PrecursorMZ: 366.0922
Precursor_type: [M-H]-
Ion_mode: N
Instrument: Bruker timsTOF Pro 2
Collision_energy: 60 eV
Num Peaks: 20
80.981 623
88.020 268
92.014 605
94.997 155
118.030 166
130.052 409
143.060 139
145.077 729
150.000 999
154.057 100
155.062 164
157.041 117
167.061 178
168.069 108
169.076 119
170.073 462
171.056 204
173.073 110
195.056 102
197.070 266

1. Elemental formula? C19H17N3O3S
2. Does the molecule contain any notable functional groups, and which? amide; benzene ring; furan; thiazole
3. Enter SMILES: c1(C(=O)N2CCc3c(cccc3NC(C)=O)C2)csc(-c2ccoc2)n1
